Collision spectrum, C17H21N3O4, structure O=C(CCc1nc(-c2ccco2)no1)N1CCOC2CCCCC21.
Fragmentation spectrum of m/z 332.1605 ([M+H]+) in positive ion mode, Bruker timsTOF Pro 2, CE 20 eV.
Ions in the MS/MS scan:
120.045 2
126.055 18
142.123 8
163.050 19
191.046 12
224.128 100
234.087 4
332.161 27
